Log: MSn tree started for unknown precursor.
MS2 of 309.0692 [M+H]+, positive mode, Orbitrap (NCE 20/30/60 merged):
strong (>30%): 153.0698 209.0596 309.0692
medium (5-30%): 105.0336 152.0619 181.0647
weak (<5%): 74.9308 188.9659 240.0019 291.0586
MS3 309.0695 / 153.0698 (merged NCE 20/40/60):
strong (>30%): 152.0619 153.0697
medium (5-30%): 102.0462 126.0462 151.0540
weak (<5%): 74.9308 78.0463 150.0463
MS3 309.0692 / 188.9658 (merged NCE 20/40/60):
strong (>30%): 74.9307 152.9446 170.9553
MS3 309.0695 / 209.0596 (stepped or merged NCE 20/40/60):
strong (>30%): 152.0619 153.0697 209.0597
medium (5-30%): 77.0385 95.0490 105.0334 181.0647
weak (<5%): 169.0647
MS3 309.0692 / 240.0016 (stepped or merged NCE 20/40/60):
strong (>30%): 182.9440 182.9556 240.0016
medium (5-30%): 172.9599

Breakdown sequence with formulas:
C17H13N2O2S+, minus C5H4N2O2S gives C12H9+
C17H13N2O2S+, minus C3H4N2S gives C14H9O2+
Formula	C17H12N2O2S
Smiles	O=C(Nc1nccs1)c1ccc(C(=O)c2ccccc2)cc1
